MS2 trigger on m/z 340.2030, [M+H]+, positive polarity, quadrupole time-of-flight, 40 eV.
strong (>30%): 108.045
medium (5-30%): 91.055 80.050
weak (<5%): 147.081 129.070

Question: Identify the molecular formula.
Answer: C20H25N3O2
Question: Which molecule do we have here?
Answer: 1-[4-(1-methyl-1H-pyrrole-2-carbonyl)piperazin-1-yl]-4-phenylbutan-1-one
Question: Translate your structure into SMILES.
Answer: Cn1cccc1C(=O)N1CCN(C(=O)CCCc2ccccc2)CC1
